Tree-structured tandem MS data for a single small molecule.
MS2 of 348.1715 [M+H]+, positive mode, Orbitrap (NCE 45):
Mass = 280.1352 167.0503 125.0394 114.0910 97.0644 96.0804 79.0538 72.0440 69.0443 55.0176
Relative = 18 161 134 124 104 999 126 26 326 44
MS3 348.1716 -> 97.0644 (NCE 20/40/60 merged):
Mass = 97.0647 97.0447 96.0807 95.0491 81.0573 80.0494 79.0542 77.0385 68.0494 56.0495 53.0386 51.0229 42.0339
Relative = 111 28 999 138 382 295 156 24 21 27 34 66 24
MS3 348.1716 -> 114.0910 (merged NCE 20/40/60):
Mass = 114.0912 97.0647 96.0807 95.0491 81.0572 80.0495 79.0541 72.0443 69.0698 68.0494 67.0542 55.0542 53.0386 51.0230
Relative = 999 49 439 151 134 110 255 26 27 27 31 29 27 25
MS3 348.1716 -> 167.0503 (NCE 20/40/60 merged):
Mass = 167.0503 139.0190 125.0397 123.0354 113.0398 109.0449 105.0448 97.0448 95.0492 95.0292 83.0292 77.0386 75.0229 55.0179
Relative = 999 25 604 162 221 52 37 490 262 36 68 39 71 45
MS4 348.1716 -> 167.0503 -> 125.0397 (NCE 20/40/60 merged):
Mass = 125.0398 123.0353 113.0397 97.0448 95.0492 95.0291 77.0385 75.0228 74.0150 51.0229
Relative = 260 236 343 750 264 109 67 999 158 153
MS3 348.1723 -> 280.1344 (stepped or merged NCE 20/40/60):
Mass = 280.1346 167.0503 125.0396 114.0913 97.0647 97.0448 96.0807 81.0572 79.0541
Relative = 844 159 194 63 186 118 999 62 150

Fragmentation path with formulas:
C18H23FN3O3+ -(C12H14FN3O2)-> C6H9O+
C18H23FN3O3+ -(C12H11FN2O2)-> C6H12NO+
C18H23FN3O3+ -(C9H15N3O)-> C9H8FO2+ -(C2H2O)-> C7H6FO+
C18H23FN3O3+ -(C3H4N2)-> C15H19FNO3+
Chemical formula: C18H22FN3O3
Proposed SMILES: O=C(CCOc1ccccc1F)NC1CC(Cn2ccnc2)CC1O
